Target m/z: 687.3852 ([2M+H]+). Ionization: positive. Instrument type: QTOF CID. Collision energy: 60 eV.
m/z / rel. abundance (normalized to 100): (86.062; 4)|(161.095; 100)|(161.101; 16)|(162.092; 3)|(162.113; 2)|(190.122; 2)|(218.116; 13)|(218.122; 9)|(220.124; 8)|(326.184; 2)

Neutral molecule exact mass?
343.1896
Top-ranked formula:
C19H25N3O3
Formula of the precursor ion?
C38H51N6O6+
What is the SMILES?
Cc1noc(C)c1N(C)C(=O)CNC(=O)c1ccc(C(C)(C)C)cc1
